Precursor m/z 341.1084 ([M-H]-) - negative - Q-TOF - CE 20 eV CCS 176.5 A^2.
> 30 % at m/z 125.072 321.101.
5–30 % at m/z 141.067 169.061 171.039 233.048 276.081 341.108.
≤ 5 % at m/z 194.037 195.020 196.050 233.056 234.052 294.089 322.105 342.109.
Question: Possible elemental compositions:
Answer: C16H20ClFN2O3 (+3.0 ppm), C19H16F2N2O2 (-6.7 ppm), C10H18F3N6O2P (-7.1 ppm); 78 CHNOPSFCl formulas within 10 ppm
Question: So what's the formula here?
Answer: C16H20ClFN2O3
Question: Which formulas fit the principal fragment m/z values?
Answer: 321.101 C16H18ClN2O3-, 233.048 C12H10ClN2O-, 171.039 C9H9ClF-, 169.061 C7H9N2O3-, 141.067 C6H9N2O2-, 125.072 C6H9N2O-
Question: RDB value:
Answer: 7
Question: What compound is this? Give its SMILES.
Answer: CC(C)(C(=O)N1CCCC(O)(C(N)=O)C1)c1ccc(Cl)cc1F
